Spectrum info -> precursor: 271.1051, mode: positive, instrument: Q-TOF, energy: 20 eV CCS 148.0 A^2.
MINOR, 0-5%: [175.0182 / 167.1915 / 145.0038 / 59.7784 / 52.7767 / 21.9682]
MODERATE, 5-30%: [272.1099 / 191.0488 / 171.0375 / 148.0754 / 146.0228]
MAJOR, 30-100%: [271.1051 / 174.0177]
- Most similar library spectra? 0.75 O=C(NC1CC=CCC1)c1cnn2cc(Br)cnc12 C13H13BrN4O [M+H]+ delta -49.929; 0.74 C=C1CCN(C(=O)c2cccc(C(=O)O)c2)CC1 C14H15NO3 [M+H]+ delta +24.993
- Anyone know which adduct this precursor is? [M+H-CH3OH]+
- Candidate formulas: C14H17F3N2O2 (-0.6 ppm), C11H18F4N2O3 (-4.4 ppm), C13H25Cl2FO2 (+8.2 ppm), C10H13F3N8 (+8.3 ppm); 38 CHNOPSFCl formulas within 10 ppm
- State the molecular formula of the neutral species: C14H17F3N2O2
- Compound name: N-(3-methoxycyclohexyl)-2-(trifluoromethyl)pyridine-3-carboxamide
- Proposed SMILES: c1(C(F)(F)F)ncccc1C(=O)NC1CCCC(OC)C1
